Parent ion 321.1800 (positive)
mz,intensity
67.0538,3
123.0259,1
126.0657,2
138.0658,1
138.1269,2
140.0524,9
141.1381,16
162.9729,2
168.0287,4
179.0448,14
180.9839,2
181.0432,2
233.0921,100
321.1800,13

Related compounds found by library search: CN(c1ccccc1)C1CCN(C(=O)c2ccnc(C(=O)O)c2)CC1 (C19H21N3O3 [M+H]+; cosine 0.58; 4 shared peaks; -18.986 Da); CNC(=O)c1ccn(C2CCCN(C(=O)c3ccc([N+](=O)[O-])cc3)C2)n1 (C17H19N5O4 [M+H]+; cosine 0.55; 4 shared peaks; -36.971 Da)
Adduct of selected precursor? [M+H]+
Which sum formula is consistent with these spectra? C17H24N2O4
Which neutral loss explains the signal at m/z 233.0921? C5H12O
Present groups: carboxylic acid; amide; pyridine; piperidine
Elucidated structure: C1CN(C(=O)c2ccc(C(=O)O)cn2)CCC1OCCC(C)C
MS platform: Orbitrap ID-X
Collision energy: NCE 20%
